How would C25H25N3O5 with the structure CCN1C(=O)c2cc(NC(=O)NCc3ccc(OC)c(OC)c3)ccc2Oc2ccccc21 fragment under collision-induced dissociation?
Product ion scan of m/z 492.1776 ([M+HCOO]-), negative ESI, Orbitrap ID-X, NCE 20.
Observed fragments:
Product m/z & Abund & Annotation \\
44.9977 & 16 &  \\
253.0973 & 100 & C15H13N2O2- \\
446.1714 & 79 & C25H24N3O5- \\
